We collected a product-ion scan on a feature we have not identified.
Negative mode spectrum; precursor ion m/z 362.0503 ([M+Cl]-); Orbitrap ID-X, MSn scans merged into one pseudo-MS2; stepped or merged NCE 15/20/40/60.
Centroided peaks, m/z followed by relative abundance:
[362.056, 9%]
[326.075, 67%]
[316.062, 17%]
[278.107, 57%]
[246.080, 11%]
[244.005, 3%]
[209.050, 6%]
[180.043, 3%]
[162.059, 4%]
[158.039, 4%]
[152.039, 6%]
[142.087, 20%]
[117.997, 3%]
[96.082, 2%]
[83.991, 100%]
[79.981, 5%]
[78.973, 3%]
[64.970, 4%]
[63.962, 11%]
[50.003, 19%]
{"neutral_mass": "327.0824", "precursor_ion": "C12H17ClN5O2S2-", "fragments": "326.075 C12H16N5O2S2-, 209.050 C8H9N4OS-, 83.991 C3H2NS-", "neutral_losses": "ClH (hydrogen chloride) to 326.075", "formula": "C12H17N5O2S2", "rdbe": "7", "groups": "amide; methoxy", "smiles": "COCCc1nsc(NC(C)CNC(=O)c2ccsn2)n1"}
